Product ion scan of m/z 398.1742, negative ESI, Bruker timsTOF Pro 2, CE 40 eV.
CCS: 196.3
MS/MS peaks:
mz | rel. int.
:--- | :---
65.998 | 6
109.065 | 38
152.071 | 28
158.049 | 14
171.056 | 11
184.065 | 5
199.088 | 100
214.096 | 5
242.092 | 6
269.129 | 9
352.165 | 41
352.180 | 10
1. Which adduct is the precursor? [M+HCOO]-
2. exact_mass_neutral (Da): 353.1739
3. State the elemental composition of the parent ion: C21H24N3O5-
4. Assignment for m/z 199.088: C12H11N2O-
5. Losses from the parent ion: CH2O2 (formic acid from the adduct) to 352.165
6. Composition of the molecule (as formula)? C20H23N3O3
7. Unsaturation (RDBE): 11
8. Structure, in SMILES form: CC(C)c1ccoc1C(=O)NC1CC(=O)N(C2CC2)C1c1cccnc1
